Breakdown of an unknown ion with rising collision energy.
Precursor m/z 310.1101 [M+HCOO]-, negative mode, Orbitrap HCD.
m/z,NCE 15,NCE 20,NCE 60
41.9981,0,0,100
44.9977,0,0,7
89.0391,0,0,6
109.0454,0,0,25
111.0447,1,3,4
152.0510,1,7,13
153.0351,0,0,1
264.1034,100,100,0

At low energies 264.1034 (C14H15FNO3-) dominates the spectrum; 41.9981 (CNO-) does so at high energies.
1. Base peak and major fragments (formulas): 264.1034 C14H15FNO3-, 109.0454 C7H6F-, 41.9981 CNO-
2. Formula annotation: C14H16FNO3
3. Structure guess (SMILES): Cc1ccc(F)cc1C(=O)NC1CCC(C(=O)O)C1
